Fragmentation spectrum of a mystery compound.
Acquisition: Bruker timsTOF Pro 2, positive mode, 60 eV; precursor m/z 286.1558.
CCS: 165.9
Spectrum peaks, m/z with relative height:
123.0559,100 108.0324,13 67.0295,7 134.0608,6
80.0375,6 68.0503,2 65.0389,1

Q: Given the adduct [M+H]+, what is the neutral mass? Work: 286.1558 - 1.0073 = 285.1485 Da.
Formula: C16H19N3O2, +2.8 ppm, RDBE 9 (one of 21 candidates at 10 ppm).
Peak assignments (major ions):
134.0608 C8H8NO+, loss of C8H12N2O
123.0559 C6H7N2O+, loss of C10H13NO
108.0324 C5H4N2O+, loss of C11H16NO
80.0375 C4H4N2+, loss of C12H16NO2
67.0295 C3H3N2+, loss of C13H17NO2
Parts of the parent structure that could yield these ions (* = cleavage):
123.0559 *C(=O)c1cc(CC)n[nH]1
108.0324 *Cc1cc(C(*)=O)[nH]n1
80.0375 *Cc1cc(*)[nH]n1
67.0295 *c1cc(*)[nH]n1
Conclusion: 4-(3-ethyl-1H-pyrazole-5-carbonyl)-2,7-dimethyl-3,4-dihydro-2H-1,4-benzoxazine, C16H19N3O2, CCc1cc(C(=O)N2CC(C)Oc3cc(C)ccc32)[nH]n1.
